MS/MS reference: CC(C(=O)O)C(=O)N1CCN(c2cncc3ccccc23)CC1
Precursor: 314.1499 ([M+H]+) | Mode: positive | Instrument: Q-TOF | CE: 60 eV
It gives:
strong (>30%): 83.0613 128.0500 130.0655 132.0810 157.0767 169.0771 171.0927 214.1338
medium (5-30%): 103.0552 115.0546 117.0577 129.0576 131.0732 144.0812 154.0656 156.0685
